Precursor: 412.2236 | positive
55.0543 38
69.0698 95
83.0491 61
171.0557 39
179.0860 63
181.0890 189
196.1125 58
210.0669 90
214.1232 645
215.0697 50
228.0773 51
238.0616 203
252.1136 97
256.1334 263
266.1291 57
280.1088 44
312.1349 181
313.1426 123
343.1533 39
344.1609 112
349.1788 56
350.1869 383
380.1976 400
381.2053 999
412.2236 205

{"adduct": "[M+H]+", "formula": "C23H29N3O4", "smiles": "C=CC(C)(C)C12C=C(OC)C(=O)N3C(C(C)C)C(=O)NC31N(OC)c1ccccc12", "instrument": "Orbitrap ID-X", "collision_energy": "NCE 15/20/60 merged"}
